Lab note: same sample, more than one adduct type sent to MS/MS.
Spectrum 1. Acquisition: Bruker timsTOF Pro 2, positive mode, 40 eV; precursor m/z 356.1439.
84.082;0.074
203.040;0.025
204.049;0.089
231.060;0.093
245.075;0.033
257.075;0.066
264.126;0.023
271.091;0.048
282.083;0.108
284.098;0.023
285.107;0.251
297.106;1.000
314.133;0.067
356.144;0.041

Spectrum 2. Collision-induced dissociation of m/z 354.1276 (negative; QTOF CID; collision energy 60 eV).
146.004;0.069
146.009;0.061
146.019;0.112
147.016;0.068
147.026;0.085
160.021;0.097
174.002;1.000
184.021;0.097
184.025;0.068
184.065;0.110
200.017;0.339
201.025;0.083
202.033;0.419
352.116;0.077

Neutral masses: 355.1366 from 356.1439 as [M+H]+; 355.1349 from 354.1276 as [M-H]-.
1. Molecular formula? C19H21N3O2S
2. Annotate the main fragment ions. from the [M+H]+ precursor, 297.106 C17H17N2OS+; 285.107 C16H17N2OS+; 282.083 C16H14N2OS+; 231.060 C12H11N2OS+; 84.082 C5H10N+
3. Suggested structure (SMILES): CC(=O)N1CCCC(c2nc(-c3ccc4c(c3)CCC(=O)N4)cs2)C1
